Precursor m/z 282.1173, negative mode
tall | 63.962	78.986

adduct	[M-H]-
formula	C14H21NO3S
fragments	78.986 CH3O2S-; 63.962 O2S-
smiles	Cc1ccc(S(=O)(=O)CC(=O)NCC(C)C)cc1C
instrument	Bruker timsTOF Pro 2
collision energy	60 eV
ccs	170.7
